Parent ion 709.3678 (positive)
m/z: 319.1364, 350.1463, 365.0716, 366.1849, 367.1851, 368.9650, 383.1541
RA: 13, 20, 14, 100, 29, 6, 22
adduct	[2M+Na]+
formula	C19H25N3O3
instrument	Bruker timsTOF Pro 2
collision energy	20/40/60 eV combined
ccs	239.1
